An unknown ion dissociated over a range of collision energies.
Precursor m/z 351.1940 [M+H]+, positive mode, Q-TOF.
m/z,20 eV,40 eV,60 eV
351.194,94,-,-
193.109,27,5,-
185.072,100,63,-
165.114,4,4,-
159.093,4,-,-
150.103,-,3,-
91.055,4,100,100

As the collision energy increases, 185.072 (C11H9N2O+) gives way to 91.055 (C7H7+) as the dominant ion.
Assign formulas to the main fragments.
193.109 C9H13N4O+; 185.072 C11H9N2O+; 91.055 C7H7+
Which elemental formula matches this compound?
C19H22N6O
Structural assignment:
Cc1nc(C2CCCCN2C(=O)c2cnn(Cc3ccccc3)c2)n[nH]1
Chemical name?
1-(1-benzyl-1H-pyrazole-4-carbonyl)-2-(5-methyl-1H-1,2,4-triazol-3-yl)piperidine
